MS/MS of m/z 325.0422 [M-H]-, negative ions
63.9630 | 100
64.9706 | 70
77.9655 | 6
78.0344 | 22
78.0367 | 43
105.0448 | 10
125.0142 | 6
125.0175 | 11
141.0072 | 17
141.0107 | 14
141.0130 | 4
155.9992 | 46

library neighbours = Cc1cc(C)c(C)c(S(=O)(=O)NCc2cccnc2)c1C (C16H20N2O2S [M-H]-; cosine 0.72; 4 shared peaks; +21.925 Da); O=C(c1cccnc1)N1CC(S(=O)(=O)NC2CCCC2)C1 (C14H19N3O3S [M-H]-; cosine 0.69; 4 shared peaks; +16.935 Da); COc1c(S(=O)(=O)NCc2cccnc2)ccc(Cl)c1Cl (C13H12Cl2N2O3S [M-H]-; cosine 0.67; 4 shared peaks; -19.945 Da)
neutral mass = 326.0492
formula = C14H15ClN2O3S
fragments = 78.0344 C5H4N-, 64.9706 HO2S-, 63.9630 O2S-
smiles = COc1cc(C)c(Cl)cc1S(=O)(=O)NCc1ccncc1
instrument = Bruker timsTOF Pro 2
collision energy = 60 eV
ccs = 172.9
